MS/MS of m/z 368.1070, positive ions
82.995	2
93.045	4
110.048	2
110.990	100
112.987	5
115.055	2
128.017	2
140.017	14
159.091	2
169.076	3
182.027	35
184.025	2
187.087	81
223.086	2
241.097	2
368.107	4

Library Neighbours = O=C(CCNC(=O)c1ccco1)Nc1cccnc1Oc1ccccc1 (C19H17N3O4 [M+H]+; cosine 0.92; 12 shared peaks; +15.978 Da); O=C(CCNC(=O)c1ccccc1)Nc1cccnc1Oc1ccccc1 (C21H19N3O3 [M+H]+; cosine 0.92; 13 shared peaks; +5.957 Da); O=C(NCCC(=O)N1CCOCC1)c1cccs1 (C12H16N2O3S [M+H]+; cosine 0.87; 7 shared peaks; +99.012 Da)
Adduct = [M+H]+
Formula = C19H17N3O3S
Smiles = O=C(CCNC(=O)c1cccs1)Nc1cccnc1Oc1ccccc1
Instrument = Bruker timsTOF Pro 2
Collision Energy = 20/40/60 eV combined
Ccs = 186.3
